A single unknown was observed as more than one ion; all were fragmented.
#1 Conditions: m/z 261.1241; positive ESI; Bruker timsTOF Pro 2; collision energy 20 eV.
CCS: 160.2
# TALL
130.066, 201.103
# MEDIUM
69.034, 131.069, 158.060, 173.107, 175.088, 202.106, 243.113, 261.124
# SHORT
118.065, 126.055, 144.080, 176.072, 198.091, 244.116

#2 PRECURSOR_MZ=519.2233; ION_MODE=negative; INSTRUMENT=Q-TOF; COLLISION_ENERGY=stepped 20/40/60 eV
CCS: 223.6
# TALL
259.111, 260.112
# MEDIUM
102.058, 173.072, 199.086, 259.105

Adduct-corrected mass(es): 260.1168 from 261.1241 as [M+H]+, 260.1153 from 519.2233 as [2M-H]-.
FORMULA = C14H16N2O3
FRAGMENTS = from the [2M-H]- precursor, 259.111 C14H15N2O3-, 199.086 C12H11N2O-, 173.072 C10H9N2O-, 102.058 C4H8NO2-
SMILES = CC(CC(=O)O)NC(=O)Cn1ccc2ccccc21
NAME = 3-[2-(1H-indol-1-yl)acetamido]butanoic acid
